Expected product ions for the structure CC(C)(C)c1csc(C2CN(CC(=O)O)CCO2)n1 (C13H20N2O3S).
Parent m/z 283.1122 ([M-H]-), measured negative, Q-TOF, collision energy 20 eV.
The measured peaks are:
100.040; 6 (C4H6NO2-) | 140.054; 42 (C7H10NS-) | 182.064; 100 (C9H12NOS-) | 184.059; 2 | 283.112; 40 (C13H19N2O3S-)
Ion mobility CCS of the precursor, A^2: 180.9
